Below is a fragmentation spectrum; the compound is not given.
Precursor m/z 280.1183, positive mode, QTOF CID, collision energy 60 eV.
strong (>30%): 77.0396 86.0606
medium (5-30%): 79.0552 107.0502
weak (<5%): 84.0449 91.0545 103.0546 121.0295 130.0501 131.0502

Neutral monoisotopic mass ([M+H]+): 280.1183 - 1.0073 = 279.1110 Da
16 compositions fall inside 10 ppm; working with C14H17NO5 (+1.3 ppm; RDBE 7).
Taking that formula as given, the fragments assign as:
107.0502 C7H7O+, loss of C7H11NO4
103.0546 C8H7+, loss of C6H11NO5
91.0545 C7H7+, loss of C7H11NO5
86.0606 C4H8NO+, loss of C10H10O4
79.0552 C6H7+, loss of C8H11NO5
77.0396 C6H5+, loss of C8H13NO5; phenyl
Give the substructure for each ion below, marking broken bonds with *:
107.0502 *COc1ccccc1
86.0606 *C1COCCN1*
79.0552 *c1ccccc1
77.0396 *c1ccccc1
Candidate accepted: O=C(O)C1COCCN1C(=O)CCOc1ccccc1, C14H17NO5.
Some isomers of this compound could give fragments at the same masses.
